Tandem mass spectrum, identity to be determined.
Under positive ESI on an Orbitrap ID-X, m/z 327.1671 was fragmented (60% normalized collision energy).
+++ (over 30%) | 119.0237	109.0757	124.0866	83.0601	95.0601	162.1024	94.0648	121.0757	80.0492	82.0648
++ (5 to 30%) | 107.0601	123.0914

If [M+H]+ is correct, the neutral compound is 327.1671 - 1.0073 = 326.1598 Da.
Accurate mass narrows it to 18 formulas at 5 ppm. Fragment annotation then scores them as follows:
C15H26N4S2 -0.2 ppm, 84%
C15H18N8O -1.6 ppm, 100%
C17H21F3N2O -2.4 ppm, 80%
C14H22N4O5 +2.5 ppm, 100%
The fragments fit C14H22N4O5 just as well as C15H18N8O, but the true formula is C15H18N8O (-1.6 ppm, RDBE 11).
The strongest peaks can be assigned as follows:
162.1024 C9H12N3+, loss of C6H7N5O
124.0866 C6H10N3+, loss of C9H9N5O
121.0757 C7H9N2+, loss of C8H10N6O
109.0757 C6H9N2+, loss of C9H10N6O
95.0601 C5H7N2+, loss of C10H12N6O
94.0648 C6H8N+, loss of C9H11N7O
83.0601 C4H7N2+, loss of C11H12N6O
82.0648 C5H8N+, loss of C10H11N7O
80.0492 C5H6N+, loss of C10H13N7O
Bond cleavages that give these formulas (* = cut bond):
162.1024 *C1CN(C)CC1c1cncn1C
109.0757 *CC(*)c1cncn1C
95.0601 *C(*)c1cncn1C
83.0601 *c1cncn1C
It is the C15H18N8O compound drawn as CN1CC(NC(=O)c2ccn3nnnc3c2)C(c2cncn2C)C1.
